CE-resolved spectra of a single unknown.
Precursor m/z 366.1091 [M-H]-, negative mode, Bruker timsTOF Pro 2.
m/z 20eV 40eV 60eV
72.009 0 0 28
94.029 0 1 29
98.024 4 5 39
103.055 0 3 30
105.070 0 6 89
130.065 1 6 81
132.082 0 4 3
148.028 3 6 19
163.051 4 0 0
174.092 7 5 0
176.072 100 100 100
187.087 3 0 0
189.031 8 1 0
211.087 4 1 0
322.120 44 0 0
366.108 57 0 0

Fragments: 322.120 C18H16N3O3-, 176.072 C10H10NO2-, 148.028 C7H4N2O2-, 130.065 C9H8N-, 105.070 C8H9-, 103.055 C8H7-, 98.024 C4H4NO2-, 94.029 C5H4NO-
Formula: C19H17N3O5
Name: 2-{3-[3-(furan-2-yl)-1,2,4-oxadiazol-5-yl]propanoyl}-1,2,3,4-tetrahydroisoquinoline-3-carboxylic acid
Smiles: O=C(O)C1Cc2ccccc2CN1C(=O)CCc1nc(-c2ccco2)no1
